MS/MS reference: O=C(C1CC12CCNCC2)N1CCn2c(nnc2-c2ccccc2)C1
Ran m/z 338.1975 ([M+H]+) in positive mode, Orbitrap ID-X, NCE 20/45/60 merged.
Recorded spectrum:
intense (over 30%): 201.1134 [C11H13N4+] / 338.1971 [C19H24N5O+]. moderate (5 to 30%): 44.0495 [C2H6N+] / 81.0697 [C6H9+] / 104.0493 [C7H6N+] / 109.0647 [C7H9O+] / 176.0819 / 309.1712 [C18H21N4O+].
